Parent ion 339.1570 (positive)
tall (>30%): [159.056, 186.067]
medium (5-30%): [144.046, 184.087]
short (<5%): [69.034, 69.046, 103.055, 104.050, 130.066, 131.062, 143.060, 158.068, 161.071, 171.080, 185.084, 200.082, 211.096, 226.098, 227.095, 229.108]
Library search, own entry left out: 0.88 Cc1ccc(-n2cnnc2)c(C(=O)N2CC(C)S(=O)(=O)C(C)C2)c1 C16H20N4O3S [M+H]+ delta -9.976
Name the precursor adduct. [M+H]+
So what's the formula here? C17H18N6O2
Peak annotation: 186.067 C10H8N3O+; 144.046 C9H6NO+; 104.050 C7H6N+
Suggested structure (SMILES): Cc1ccc(-n2cnnc2)c(C(=O)NC2CC(O)C2n2cccn2)c1
Instrument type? Bruker timsTOF Pro 2
Energy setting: 40 eV
Collision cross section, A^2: 182.5
